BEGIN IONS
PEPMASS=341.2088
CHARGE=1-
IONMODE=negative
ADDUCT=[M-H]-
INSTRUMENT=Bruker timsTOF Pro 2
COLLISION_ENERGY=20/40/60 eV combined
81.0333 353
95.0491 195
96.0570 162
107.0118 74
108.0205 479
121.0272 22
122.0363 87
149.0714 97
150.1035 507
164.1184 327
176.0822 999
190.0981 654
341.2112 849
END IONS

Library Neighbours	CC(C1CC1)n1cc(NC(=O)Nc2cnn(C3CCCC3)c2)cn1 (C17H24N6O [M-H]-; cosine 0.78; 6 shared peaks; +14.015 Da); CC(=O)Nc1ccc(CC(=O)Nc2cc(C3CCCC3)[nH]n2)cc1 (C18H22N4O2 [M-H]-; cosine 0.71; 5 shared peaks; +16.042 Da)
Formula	C18H26N6O
Fragments	190.0981 C10H12N3O-; 176.0822 C9H10N3O-; 164.1184 C9H14N3-; 150.1035 C8H12N3-; 149.0714 C8H9N2O-; 122.0363 C5H4N3O-; 108.0205 C4H2N3O-; 96.0570 C4H6N3-
Groups	urea, pyrazole
Smiles	C1(C(C)n2cc(NC(=O)Nc3cnn(C4CCCC4)c3C)cn2)CC1
